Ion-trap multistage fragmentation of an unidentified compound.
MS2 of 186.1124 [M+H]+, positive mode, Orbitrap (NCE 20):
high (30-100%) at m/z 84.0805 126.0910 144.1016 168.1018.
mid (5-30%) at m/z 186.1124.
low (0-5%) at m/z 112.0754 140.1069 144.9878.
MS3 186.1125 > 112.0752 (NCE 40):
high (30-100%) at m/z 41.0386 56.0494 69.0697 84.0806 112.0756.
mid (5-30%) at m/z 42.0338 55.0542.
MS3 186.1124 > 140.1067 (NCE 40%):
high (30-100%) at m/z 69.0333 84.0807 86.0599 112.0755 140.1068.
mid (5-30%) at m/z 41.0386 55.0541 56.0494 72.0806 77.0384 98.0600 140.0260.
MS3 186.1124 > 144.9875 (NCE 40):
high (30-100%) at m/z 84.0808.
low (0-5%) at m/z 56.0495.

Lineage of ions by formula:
C9H16NO3+ -(C3H6O2)-> C6H10NO+
C9H16NO3+ -(CH2O2)-> C8H14NO+
Q: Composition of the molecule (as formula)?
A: C9H15NO3
Q: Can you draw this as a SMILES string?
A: CC(=O)N1CCCCC1CC(=O)O
Q: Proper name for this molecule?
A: 1-Acetyl-2-piperidineacetic Acid
